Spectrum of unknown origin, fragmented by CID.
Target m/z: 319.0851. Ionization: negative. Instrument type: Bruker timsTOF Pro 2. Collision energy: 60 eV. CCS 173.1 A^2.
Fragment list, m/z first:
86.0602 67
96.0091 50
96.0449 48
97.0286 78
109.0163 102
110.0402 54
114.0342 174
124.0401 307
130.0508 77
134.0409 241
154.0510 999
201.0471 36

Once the [M-H]- adduct is accounted for, M = 319.0851 + 1.0073 = 320.0924 Da.
Taking C14H13FN4O4 from the 75 candidates at 10 ppm (+0.9 ppm error, RDBE 10).
Major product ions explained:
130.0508 C5H8NO3-, loss of C9H4FN3O
124.0401 C6H6NO2-, loss of C8H6FN3O2
97.0286 C5H5O2-, loss of C9H7FN4O2
96.0449 C5H6NO-, loss of C9H6FN3O3
96.0091 C4H2NO2-, loss of C10H10FN3O2
86.0602 C4H8NO-, loss of C10H4FN3O3
Suggested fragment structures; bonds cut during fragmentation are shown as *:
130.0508 *N1CCOCC1C(=O)O
86.0602 *C1COCCN1*
These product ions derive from O=C(O)C1COCCN1C(=O)c1cn(-c2ccc(F)cc2)nn1, molecular formula C14H13FN4O4.
